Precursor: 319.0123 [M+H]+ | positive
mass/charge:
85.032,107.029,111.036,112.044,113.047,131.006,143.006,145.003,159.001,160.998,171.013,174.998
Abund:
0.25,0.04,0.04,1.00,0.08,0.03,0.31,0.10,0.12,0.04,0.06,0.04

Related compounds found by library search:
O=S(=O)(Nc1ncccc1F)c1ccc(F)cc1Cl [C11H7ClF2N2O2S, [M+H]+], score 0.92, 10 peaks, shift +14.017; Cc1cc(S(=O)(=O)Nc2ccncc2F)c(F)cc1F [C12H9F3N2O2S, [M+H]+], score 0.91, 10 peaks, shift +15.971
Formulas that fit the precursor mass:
C12H9ClF2N2O2S (+2.8 ppm), C8H16ClN2O3PS2 (+6.8 ppm), C8H12Cl2N2O7 (+9.0 ppm); 95 CHNOPSFCl formulas within 10 ppm
So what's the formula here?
C12H9ClF2N2O2S
Top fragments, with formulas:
131.006 C6H5ClF+, 111.036 C5H4FN2+, 107.029 C7H4F+
Any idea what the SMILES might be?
Cc1cc(S(=O)(=O)Nc2ccncc2F)c(Cl)cc1F
Instrument:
Bruker timsTOF Pro 2
Collision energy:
40 eV
Collision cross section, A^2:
166.4
